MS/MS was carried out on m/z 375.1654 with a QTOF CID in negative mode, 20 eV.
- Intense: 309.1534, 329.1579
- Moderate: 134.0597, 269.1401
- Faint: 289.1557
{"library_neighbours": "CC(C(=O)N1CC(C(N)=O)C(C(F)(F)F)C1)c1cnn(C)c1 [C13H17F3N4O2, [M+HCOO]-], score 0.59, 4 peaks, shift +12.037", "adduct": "[M+HCOO]-", "neutral_mass": "330.1667", "candidate_formulas": "C14H28F2O4S (-1.3 ppm), C15H21F3N4O (+1.4 ppm), C14H26ClF3N2O (-4.2 ppm), C13H27FO8 (-5.4 ppm), C10H28ClN6O2P (-8.5 ppm); 43 CHNOPSFCl formulas within 10 ppm", "formula": "C15H21F3N4O", "fragments": "329.1579 C15H20F3N4O-; 309.1534 C15H19F2N4O-; 269.1401 C15H17N4O-", "rdbe": "6", "smiles": "O=C(NCCc1nnc2n1CCC2)C1CCCCC1C(F)(F)F"}
